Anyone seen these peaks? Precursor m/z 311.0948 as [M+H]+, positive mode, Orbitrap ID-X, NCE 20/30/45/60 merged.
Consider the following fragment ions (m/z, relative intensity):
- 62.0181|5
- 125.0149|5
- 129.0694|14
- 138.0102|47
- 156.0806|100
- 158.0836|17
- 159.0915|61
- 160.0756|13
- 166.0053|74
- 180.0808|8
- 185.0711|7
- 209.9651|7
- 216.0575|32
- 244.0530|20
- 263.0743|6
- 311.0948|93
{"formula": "C18H15ClN2O", "smiles": "O=C(Nc1ccccc1Cl)C(c1ccccc1)n1cccc1"}
